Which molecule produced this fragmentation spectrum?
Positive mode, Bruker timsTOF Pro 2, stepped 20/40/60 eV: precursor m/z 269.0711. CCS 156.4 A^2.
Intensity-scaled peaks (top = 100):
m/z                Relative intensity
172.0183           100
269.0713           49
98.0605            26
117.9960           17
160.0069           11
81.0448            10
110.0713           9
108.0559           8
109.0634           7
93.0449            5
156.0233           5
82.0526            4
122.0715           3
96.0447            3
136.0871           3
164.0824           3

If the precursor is [M+H]+, then M = 269.0711 - 1.0073 = 268.0638 Da.
Taking C10H12N4O3S from the 35 candidates at 10 ppm (+3.0 ppm error, RDBE 7).
So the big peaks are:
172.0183 C5H6N3O2S+, loss of C5H7NO
160.0069 C5H6NO3S+, loss of C5H7N3
117.9960 C3H4NO2S+, loss of C7H9N3O
98.0605 C5H8NO+, loss of C5H5N3O2S
81.0448 C4H5N2+, loss of C6H8N2O3S
The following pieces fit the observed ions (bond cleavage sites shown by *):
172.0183 *S(=O)(=O)Nc1nccc(C)n1
160.0069 *S(=O)(=O)c1c(C)noc1C
98.0605 *c1c(C)noc1C
81.0448 *c1ccnc(*)n1
Everything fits 3,5-dimethyl-N-(4-methylpyrimidin-2-yl)-1,2-oxazole-4-sulfonamide, C10H12N4O3S, SMILES Cc1ccnc(NS(=O)(=O)c2c(C)noc2C)n1.
